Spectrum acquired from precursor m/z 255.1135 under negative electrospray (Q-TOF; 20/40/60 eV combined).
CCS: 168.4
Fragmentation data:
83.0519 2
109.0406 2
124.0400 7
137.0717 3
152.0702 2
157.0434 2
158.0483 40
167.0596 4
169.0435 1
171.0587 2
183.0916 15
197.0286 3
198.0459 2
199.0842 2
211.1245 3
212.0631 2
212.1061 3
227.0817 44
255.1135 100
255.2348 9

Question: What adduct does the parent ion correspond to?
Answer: [M-H]-
Question: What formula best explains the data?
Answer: C15H16N2O2
Question: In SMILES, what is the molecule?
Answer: o1cc(-c2ccccc2)nc1NC(=O)C1(C)CCC1
